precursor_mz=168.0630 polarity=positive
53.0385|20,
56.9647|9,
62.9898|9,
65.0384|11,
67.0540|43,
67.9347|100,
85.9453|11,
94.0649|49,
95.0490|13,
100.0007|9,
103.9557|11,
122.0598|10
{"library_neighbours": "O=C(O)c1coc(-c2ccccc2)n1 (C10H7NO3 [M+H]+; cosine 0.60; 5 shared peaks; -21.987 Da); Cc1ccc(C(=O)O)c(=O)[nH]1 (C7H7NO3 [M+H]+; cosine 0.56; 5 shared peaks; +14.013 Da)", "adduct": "[M+Na]+", "formula": "C6H11NO3", "rdbe": "2", "class": "Amino acids, peptides, and analogues", "np_class": "Fatty acids; Fatty Acids and Conjugates; Unsaturated fatty acids", "smiles": "CC(=O)NCCCC(=O)O", "name": "4-Acetamidobutyric acid", "instrument": "Orbitrap ID-X", "collision_energy": "60% (normalized)"}
